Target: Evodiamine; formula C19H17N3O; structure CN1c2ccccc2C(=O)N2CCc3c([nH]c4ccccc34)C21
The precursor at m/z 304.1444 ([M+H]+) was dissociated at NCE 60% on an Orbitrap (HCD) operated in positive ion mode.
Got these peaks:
mz:171.092 int:0.29; mz:161.071 int:0.12; mz:154.065 int:0.06;
mz:144.081 int:0.14; mz:134.060 int:1.00; mz:116.049 int:0.27;
mz:109.065 int:0.04; mz:107.049 int:0.10; mz:106.065 int:0.42;
mz:95.049 int:0.07; mz:91.054 int:0.28; mz:79.054 int:0.17
